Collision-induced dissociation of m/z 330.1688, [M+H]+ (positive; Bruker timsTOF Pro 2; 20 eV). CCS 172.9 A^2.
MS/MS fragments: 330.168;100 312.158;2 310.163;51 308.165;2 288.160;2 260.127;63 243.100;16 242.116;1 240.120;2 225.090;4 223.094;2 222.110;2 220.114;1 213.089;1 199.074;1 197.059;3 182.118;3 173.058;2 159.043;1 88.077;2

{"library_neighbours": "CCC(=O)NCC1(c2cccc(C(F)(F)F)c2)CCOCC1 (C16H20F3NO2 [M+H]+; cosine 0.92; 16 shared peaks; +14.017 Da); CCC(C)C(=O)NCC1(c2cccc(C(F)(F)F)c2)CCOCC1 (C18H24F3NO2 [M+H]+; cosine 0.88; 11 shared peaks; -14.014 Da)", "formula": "C17H22F3NO2", "fragments": "310.163 C17H22F2NO2+, 260.127 C13H17F3NO+, 243.100 C13H14F3O+, 225.090 C15H13O2+, 182.118 C10H16NO2+", "neutral_losses": "FH (hydrogen fluoride) to 310.163", "smiles": "N(CC1(c2cccc(C(F)(F)F)c2)CCOCC1)C(=O)C(C)C"}
